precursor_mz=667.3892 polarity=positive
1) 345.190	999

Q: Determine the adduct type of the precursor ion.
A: [2M+Na]+
Q: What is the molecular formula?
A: C16H26N4O3
Q: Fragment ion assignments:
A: 345.190 C16H26N4NaO3+
Q: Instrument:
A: Bruker timsTOF Pro 2
Q: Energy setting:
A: 20/40/60 eV combined
Q: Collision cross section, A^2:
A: 245.6
